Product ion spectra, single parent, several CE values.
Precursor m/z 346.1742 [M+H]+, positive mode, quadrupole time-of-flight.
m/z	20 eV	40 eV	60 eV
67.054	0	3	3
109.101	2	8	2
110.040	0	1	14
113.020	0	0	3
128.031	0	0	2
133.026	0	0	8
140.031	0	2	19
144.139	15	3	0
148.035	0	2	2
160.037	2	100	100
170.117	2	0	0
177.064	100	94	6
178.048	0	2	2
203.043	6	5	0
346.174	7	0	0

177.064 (C7H8F3N2+) dominates at low energy and 160.037 (C7H5F3N+) at high energy.
1. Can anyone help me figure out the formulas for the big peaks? 177.064 C7H8F3N2+, 160.037 C7H5F3N+, 144.139 C8H18NO+, 140.031 C7H4F2N+, 110.040 C6H5FN+
2. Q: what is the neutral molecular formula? C16H22F3N3O2
3. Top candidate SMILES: O=C(NCc1cccc(C(F)(F)F)n1)NC(CO)C1CCCCC1
